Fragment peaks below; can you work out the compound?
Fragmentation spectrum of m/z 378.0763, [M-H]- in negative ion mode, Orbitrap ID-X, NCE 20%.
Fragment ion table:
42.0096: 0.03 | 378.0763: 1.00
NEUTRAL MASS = 379.0836
PRECURSOR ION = C19H13ClN5O2-
FORMULA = C19H14ClN5O2
RDBE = 15
GROUPS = amide, benzene ring, pyridine, pyrazole, aryl chloride
SMILES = Cc1[nH]nc2ncc(C(=O)Nc3ccc(Oc4ccncc4)c(Cl)c3)cc12
